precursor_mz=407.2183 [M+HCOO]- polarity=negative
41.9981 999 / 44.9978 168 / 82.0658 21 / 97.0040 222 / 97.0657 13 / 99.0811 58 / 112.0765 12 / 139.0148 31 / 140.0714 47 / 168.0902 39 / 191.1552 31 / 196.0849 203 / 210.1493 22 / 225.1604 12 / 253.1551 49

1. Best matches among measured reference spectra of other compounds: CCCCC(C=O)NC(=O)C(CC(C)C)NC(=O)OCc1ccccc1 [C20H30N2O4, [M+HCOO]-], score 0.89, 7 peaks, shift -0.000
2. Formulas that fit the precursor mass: C10H28F2N8O4 (-0.2 ppm), C20H30N2O4 (-1.3 ppm), C21H26N6 (-5.0 ppm); 16 CHNOPSFCl formulas within 5 ppm
3. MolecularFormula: C20H30N2O4
4. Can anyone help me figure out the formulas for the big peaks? 253.1551 C13H21N2O3-; 196.0849 C9H12N2O3-; 168.0902 C8H12N2O2-; 140.0714 C7H10NO2-; 99.0811 C6H11O-; 44.9978 CHO2-; 41.9981 CNO-
5. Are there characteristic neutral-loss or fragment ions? 41.9981 = cyanate
6. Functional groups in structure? amide; aldehyde; carbamate; benzene ring
7. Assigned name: Z-Ile-Leu-aldehyde
8. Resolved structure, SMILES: CCC(C)C(NC(=O)OCc1ccccc1)C(=O)NC(C=O)CC(C)C
9. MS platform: Orbitrap ID-X
10. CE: 60% (normalized)
